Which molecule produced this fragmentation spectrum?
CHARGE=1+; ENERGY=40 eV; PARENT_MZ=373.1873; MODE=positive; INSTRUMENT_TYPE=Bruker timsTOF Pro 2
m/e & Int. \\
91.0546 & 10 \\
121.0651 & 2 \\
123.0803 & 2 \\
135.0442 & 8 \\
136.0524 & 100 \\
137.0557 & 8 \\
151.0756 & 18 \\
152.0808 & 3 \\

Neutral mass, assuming [M+H]+: 373.1873 - 1.0073 = 372.1800 Da.
Filtering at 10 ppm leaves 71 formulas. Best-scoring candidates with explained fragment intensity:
C19H24N4O4 +0.7 ppm, 100%
C12H24N10O2S -1.1 ppm, 100%
C16H25FN4O5 -2.3 ppm, 100%
Result: C19H24N4O4 (+0.7 ppm, RDBE 10). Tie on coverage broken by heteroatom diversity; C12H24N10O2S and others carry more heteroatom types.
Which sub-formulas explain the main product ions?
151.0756 C9H11O2+, loss of C10H14N4O2
136.0524 C6H6N3O+, loss of C13H19NO3
135.0442 C8H7O2+, loss of C11H18N4O2
91.0546 C7H7+, loss of C12H18N4O4; benzyl/tropylium
Parts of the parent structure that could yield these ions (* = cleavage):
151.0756 *Cc1cccc(OC)c1OC
135.0442 *c1cccc(OC)c1OC
Candidate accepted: CCN1CC(C(=O)Nc2ccnn2Cc2cccc(OC)c2OC)CC1=O, C19H24N4O4.
